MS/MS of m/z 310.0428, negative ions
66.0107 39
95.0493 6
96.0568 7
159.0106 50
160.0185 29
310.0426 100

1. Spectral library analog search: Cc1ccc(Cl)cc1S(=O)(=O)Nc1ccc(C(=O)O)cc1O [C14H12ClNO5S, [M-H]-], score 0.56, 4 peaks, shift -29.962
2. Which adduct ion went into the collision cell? [M-H]-
3. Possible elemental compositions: C21H10ClN (-0.3 ppm), C8H17ClF3N3S2 (-1.2 ppm), C13H14ClN3O2S (+1.8 ppm), C11H19ClNO3PS (-3.5 ppm), C14H6F5N3 (+6.1 ppm); 70 CHNOPSFCl formulas within 10 ppm
4. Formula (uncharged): C13H14ClN3O2S
5. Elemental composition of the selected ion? C13H13ClN3O2S-
6. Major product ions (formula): 160.0185 C4H6N3O2S-; 159.0106 C4H5N3O2S-; 66.0107 C2N3-
7. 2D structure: CCc1nnc(S(=O)(=O)C2CCc3c(Cl)cccc32)[nH]1
8. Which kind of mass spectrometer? Bruker timsTOF Pro 2
9. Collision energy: 20/40/60 eV combined
10. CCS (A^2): 167.4
